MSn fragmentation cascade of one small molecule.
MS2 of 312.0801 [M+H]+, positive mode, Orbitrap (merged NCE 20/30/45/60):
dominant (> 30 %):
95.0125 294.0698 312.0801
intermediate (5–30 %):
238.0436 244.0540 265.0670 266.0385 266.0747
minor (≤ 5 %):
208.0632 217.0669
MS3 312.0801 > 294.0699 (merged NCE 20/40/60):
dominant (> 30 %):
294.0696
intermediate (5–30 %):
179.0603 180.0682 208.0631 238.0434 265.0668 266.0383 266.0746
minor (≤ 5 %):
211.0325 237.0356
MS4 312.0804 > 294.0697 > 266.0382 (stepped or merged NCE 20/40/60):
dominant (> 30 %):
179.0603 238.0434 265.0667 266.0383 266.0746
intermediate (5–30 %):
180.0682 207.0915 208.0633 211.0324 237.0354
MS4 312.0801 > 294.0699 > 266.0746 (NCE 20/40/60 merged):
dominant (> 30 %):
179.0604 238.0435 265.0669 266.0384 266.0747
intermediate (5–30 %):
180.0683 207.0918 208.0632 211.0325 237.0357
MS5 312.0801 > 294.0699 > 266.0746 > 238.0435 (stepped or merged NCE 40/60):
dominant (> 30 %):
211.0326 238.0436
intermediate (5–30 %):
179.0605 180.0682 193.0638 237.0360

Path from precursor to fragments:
C16H14N3O2S+ -(H2O)-> C16H12N3OS+ -(C2H4)-> C14H8N3OS+
C16H14N3O2S+ -(H2O)-> C16H12N3OS+ -(CO)-> C15H12N3S+ -(C2H4)-> C13H8N3S+
Predicted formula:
C16H13N3O2S
Candidate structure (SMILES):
O=C(Nc1ccccc1-c1cn2c(n1)SCC2)c1ccco1
